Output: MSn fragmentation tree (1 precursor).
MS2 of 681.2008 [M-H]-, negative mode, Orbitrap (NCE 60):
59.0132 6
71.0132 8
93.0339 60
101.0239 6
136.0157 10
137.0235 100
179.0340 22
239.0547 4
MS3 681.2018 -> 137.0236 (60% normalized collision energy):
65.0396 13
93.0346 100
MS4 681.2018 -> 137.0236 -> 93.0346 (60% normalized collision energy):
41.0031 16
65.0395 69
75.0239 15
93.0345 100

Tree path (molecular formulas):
C31H37O17- -(C24H32O14)-> C7H5O3- -(CO2)-> C6H5O-
{"formula": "C31H38O17", "class": "Cinnamic acids and derivatives / Hydroxycinnamic acids and derivatives", "smiles": "COc1cc(C=CC(=O)OC2C(O)C(CO)OC2(CO)OC2OC(COC(=O)c3ccc(O)cc3)C(O)C(O)C2O)cc(OC)c1OC", "name": "Tenuifoliside A", "reported_from": "Polygala tenuifolia, Polygala sibirica"}
